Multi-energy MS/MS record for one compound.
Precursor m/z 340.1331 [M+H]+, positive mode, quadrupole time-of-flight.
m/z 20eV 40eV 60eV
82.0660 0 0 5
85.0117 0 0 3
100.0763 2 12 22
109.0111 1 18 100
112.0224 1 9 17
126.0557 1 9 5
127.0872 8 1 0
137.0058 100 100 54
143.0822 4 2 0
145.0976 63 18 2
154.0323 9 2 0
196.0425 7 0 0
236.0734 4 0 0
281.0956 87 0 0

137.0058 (C7H5OS+) dominates at low energy and 109.0111 (C6H5S+) at high energy.
- Annotated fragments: 281.0956 C13H17N2O3S+, 145.0976 C6H13N2O2+, 137.0058 C7H5OS+, 112.0224 C5H6NS+, 109.0111 C6H5S+, 100.0763 C5H10NO+
- Suggest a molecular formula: C15H21N3O4S
- Which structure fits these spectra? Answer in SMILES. CC(=O)NC(CC(=O)N1CCCC(O)(C(N)=O)C1)c1cccs1
